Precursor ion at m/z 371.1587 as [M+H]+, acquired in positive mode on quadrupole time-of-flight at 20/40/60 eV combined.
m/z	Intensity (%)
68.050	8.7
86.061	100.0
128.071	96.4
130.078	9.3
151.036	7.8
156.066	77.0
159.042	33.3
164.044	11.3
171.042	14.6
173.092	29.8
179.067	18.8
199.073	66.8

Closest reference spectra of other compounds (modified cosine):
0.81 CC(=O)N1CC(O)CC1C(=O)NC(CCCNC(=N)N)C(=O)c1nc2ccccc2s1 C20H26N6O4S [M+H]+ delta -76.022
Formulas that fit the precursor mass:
C23H27ClS (-2.1 ppm), C18H21F3N2O3 (+2.7 ppm), C21H18N6O (-7.5 ppm); 86 CHNOPSFCl formulas within 10 ppm
Molecular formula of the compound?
C18H21F3N2O3
Product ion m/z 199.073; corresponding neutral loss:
C7H12N2O3
Substance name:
(2R,4R)-1-acetyl-4-hydroxy-N-{1-[3-(trifluoromethyl)phenyl]cyclobutyl}pyrrolidine-2-carboxamide
Structure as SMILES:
N1(C(C)=O)CC(O)CC1C(=O)NC1(c2cccc(C(F)(F)F)c2)CCC1
